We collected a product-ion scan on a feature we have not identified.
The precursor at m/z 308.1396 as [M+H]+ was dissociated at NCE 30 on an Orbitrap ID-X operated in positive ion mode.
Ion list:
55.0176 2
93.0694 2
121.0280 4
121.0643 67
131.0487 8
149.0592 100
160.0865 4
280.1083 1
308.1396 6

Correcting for [M+H]+, the parent compound comes out at 308.1396 - 1.0073 = 307.1323 Da.
Note: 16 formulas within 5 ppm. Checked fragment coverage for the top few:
C18H17N3O2 +0.8 ppm, 100%
C8H15F2N9O2 +2.1 ppm, 100%
C15H18FN3O3 -2.9 ppm, 100%
C16H22NO3P -4.6 ppm, 97%
Equal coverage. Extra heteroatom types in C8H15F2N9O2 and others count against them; C18H17N3O2 stands (+0.8 ppm, RDBE 12).
Observed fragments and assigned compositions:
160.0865 C9H10N3+, loss of C9H8O2
149.0592 C9H9O2+, loss of C9H9N3
131.0487 C9H7O+, loss of C9H11N3O
121.0643 C8H9O+, loss of C10H9N3O
121.0280 C7H5O2+, loss of C11H13N3
Substructures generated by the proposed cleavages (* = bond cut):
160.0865 *Nc1ccc(-c2ccn[nH]2)cc1
149.0592 *C(=O)c1ccccc1OCC
121.0643 *c1ccccc1OCC
121.0280 *Oc1ccccc1C(*)=O
Formula C18H17N3O2 - structure C(C)Oc1ccccc1C(=O)Nc1ccc(-c2ccn[nH]2)cc1.
